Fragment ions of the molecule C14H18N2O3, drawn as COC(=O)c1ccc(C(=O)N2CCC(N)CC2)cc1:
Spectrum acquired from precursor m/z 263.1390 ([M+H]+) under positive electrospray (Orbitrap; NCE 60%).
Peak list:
DOMINANT (over 30%) at m/z 163.039 [C9H7O3+]; 135.044 [C8H7O2+]; 103.018 [C7H3O+].
INTERMEDIATE (5 to 30%) at m/z 163.051; 153.055; 120.020 [C7H4O2+].
MINOR (up to 5%) at m/z 95.049 [C6H7O+]; 75.023 [C6H3+].
